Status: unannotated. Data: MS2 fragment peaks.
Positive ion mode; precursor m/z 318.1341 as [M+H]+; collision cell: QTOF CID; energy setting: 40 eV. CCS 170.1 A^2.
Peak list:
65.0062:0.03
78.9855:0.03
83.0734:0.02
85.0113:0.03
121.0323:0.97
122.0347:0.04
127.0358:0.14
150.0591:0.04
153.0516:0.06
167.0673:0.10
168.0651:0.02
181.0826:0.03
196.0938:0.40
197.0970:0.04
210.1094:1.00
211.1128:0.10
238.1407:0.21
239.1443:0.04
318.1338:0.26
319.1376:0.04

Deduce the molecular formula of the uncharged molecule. C15H21F2NO2S
Annotated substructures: tertiary amine; benzene ring; piperidine; aryl fluoride
Best-matching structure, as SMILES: C1CCN(CCCS(C)(=O)=O)CC1c1cc(F)ccc1F
